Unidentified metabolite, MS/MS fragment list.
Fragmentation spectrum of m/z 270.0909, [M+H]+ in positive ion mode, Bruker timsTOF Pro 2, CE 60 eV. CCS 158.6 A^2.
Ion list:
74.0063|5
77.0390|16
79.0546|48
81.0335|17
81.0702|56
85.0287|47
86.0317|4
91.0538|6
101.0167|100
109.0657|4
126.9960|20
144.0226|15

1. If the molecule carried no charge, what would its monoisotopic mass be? 269.0834
2. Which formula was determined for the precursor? C11H16N3O3S+
3. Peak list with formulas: 126.9960 C4H3N2OS+, 101.0167 C3H5N2S+, 85.0287 C4H5O2+, 81.0702 C6H9+, 79.0546 C6H7+
4. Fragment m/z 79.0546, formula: C6H7+
5. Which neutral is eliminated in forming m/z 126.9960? C7H13NO2
6. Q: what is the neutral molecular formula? C11H15N3O3S
7. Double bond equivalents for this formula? 6
8. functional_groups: amide; thiazole
9. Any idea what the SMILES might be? NC(=O)c1cnc(NC(=O)CCC2CCCO2)s1
